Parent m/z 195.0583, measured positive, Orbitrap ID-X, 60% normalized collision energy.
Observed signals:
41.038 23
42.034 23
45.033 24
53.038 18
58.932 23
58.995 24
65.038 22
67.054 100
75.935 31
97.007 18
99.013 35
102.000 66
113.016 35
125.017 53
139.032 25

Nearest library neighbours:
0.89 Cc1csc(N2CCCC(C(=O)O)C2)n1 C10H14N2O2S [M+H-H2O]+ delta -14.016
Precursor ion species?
[M+H-H2O]+
neutral_monoisotopic_mass:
212.0619
Candidate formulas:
C8H14ClFO3 (+0.2 ppm), C9H12N2O2S (-1.7 ppm), C9H9F5 (-4.0 ppm), C17H8 (-4.8 ppm); 7 CHNOPSFCl formulas within 5 ppm
Predicted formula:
C9H12N2O2S
What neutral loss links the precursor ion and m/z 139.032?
C3H4O
Proposed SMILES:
OC(=O)C1CCCN(c2nccs2)C1
